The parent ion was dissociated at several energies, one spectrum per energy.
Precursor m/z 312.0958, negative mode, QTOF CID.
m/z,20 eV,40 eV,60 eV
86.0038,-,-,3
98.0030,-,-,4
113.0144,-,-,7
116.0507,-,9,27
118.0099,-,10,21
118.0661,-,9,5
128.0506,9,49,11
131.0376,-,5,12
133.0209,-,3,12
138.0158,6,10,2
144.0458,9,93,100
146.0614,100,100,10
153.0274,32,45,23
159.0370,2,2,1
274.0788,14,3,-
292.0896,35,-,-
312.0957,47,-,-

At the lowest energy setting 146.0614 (C9H8NO-) is the base peak; at the highest, 144.0458 (C9H6NO-) is.
Question: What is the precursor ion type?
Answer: [M-H]-
Question: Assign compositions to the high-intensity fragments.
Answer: 292.0896 C17H11FN3O-, 274.0788 C17H9FN3-, 153.0274 C7H3F2N2-, 146.0614 C9H8NO-, 144.0458 C9H6NO-, 138.0158 C7H2F2N-, 133.0209 C7H2FN2-, 131.0376 C8H5NO-
Question: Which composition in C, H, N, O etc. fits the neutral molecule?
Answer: C17H13F2N3O
Question: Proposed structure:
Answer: N#Cc1cc(F)c(NCC2CC(=O)Nc3ccccc32)c(F)c1
